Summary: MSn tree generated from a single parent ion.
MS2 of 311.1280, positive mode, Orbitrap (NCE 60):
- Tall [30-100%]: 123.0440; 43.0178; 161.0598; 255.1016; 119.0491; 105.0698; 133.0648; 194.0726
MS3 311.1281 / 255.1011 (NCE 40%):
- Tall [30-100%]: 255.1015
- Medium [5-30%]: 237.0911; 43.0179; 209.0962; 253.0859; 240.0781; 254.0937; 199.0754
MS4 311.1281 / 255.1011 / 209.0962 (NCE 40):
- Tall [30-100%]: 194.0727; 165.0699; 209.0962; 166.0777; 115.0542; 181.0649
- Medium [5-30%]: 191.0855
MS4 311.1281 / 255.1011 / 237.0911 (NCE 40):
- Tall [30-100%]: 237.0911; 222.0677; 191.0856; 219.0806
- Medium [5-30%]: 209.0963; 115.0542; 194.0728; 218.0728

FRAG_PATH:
C19H19O4+, minus C3H4O gives C16H15O3+, minus CH2O2 gives C15H13O+
C19H19O4+, minus C3H4O gives C16H15O3+, minus H2O gives C16H13O2+
ADDUCT: [M+H]+
FORMULA: C19H18O4
CLASS: Cycloheptafurans
SMILES: CCOc1cc(-c2ccc(O)cc2)cc(=O)c2c(C)oc(C)c12
NAME: 8-ethoxy-6-(4-hydroxyphenyl)-1,3-dimethyl-4H-cyclohepta[c]furan-4-one
